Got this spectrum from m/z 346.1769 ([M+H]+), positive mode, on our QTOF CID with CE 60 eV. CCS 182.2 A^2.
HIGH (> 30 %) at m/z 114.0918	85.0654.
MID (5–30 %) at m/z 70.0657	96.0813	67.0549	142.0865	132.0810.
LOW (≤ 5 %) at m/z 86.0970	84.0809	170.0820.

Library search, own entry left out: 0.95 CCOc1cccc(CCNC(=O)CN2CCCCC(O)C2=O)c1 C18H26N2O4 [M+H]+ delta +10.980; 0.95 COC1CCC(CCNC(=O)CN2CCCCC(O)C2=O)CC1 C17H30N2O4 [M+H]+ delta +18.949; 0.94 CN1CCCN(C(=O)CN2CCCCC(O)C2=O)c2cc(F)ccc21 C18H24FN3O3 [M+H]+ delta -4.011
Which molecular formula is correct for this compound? C18H23N3O4
Which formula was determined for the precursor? C18H24N3O4+
Tentative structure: N1(CCNC(=O)CN2CCCCC(O)C2=O)C(=O)Cc2ccccc21
